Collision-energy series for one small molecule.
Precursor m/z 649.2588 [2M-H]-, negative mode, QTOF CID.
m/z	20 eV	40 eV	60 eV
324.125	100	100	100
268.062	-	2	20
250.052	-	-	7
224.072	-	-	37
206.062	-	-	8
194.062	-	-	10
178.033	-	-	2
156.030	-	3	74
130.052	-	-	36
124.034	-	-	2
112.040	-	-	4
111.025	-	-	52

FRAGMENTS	324.125 C16H19FNO5-, 268.062 C12H11FNO5-, 224.072 C11H11FNO3-, 156.030 C6H6NO4-, 130.052 C5H8NO3-, 111.025 C6H4FO-
FORMULA	C16H20FNO5
SMILES	CC(C)(C)OC(=O)C1(NC(=O)c2ccc(O)c(F)c2)CCOC1
